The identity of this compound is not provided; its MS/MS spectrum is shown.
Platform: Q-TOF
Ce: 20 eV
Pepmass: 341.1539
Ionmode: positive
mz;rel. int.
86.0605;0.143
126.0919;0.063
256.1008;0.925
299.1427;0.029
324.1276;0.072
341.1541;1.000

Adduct [M+H]+ -> M = 341.1539 - 1.0073 = 340.1466 Da
61 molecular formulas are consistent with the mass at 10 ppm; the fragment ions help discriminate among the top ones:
C14H18F2N6O2 +2.0 ppm, 98%
C16H24N2O4S +2.8 ppm, 100%
C14H26F2N2OS2 +3.4 ppm, 100%
C11H25ClN6O2S +5.3 ppm, 94%
C17H17FN6O +5.4 ppm, 94%
Coverage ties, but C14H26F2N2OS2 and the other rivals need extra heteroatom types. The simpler C16H24N2O4S is right (+2.8 ppm; RDBE 6).
Annotated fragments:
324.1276 C16H22NO4S+, loss of ammonia (H3N)
256.1008 C12H18NO3S+, loss of C4H7NO
126.0919 C7H12NO+, loss of C9H13NO3S
86.0605 C4H8NO+, loss of C12H17NO3S
Verdict: CC1(C)CC(=O)NCCN1CCOc1cccc(S(C)(=O)=O)c1 (formula C16H24N2O4S).
